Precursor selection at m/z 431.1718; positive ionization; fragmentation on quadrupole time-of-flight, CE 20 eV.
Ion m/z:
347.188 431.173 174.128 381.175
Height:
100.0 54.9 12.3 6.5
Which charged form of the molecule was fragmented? [M+H]+. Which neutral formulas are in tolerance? C22H24F2N4OS (+1.5 ppm), C14H28F6N4S2 (-3.3 ppm), C27H26O3S (+9.9 ppm); 187 CHNOPSFCl formulas within 10 ppm. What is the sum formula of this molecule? C22H24F2N4OS. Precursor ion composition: C22H25F2N4OS+. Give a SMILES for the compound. O=C(Cn1c(SC(F)F)nc2ccccc21)NC1CCN(Cc2ccccc2)CC1.
